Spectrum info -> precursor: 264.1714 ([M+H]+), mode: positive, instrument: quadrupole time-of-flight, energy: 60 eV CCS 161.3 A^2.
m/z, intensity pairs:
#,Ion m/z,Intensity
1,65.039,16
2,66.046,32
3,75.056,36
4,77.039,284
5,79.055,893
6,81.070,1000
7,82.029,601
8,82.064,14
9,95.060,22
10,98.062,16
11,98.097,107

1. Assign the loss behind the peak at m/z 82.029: C10H18N2O
2. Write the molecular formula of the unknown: C14H21N3O2
3. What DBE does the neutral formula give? 6
4. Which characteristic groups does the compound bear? urea
5. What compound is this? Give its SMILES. CCc1nocc1CN(C)C(=O)NC1CC2CC2C1
6. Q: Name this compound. 3-{bicyclo[3.1.0]hexan-3-yl}-1-[(3-ethyl-1,2-oxazol-4-yl)methyl]-1-methylurea
